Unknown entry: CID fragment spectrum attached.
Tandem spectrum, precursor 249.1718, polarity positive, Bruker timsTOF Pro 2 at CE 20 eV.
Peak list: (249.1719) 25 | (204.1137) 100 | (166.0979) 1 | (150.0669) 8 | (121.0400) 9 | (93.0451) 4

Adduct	[M+H]+
Neutral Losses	C2H7N (dimethylamine or ethylamine) to 204.1137
Formula	C13H20N4O
Smiles	CN(C)C1CCCN(C(=O)c2cccc(N)n2)C1
